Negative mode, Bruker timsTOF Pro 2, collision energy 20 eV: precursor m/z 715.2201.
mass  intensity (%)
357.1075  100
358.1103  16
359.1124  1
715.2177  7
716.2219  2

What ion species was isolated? [2M-H]-. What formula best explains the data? C16H17F3N2O4.
